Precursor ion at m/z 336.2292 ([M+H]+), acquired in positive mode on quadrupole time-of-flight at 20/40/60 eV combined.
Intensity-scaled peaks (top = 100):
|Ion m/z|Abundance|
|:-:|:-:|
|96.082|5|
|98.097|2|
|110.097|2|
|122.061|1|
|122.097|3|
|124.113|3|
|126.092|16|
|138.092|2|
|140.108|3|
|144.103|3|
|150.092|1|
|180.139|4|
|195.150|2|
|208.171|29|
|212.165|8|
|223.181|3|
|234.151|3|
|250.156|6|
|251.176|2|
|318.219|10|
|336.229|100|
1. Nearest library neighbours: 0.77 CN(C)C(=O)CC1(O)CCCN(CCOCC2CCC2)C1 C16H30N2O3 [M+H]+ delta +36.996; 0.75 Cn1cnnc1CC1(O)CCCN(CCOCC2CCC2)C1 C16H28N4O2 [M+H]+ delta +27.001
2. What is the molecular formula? C18H29N3O3
3. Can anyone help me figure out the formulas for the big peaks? 318.219 C18H28N3O2+; 250.156 C13H20N3O2+; 212.165 C12H22NO2+; 208.171 C13H22NO+; 180.139 C11H18NO+; 140.108 C8H14NO+; 126.092 C7H12NO+; 96.082 C6H10N+
4. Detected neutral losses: H2O (water) to 318.219
5. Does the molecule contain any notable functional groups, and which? alcohol, tertiary amine, piperidine
6. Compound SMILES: OC1(Cc2nc(C3CC3)no2)CCCN(CCOCC2CCC2)C1
